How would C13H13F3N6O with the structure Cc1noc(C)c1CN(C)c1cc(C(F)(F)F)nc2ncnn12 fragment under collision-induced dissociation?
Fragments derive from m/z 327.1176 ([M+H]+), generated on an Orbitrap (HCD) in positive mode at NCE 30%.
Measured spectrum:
Mass: 218.065,295.090,110.060,68.049,327.116,121.064,222.034,166.032
Rel. Int.: 100,72,47,22,19,7,6,6
